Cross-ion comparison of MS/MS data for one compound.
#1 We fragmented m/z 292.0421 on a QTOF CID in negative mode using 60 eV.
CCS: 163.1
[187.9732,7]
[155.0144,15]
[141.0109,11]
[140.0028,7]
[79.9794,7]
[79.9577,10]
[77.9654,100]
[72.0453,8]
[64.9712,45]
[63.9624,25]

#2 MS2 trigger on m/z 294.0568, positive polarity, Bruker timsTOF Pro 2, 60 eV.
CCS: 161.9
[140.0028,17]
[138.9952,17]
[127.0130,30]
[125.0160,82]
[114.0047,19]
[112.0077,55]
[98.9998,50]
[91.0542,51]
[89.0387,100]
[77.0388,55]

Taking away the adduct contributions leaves 293.0494 from 292.0421 as [M-H]-; 293.0495 from 294.0568 as [M+H]+.
{"formula": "C11H16ClNO4S", "fragments": "from the [M-H]- precursor, 141.0109 C7H6ClO-, 79.9577 O3S-, 77.9654 NO2S-, 64.9712 HO2S-, 63.9624 O2S-", "name": "5-chloro-N-(3-hydroxypropyl)-2-methoxy-4-methylbenzene-1-sulfonamide", "smiles": "COc1cc(C)c(Cl)cc1S(=O)(=O)NCCCO"}
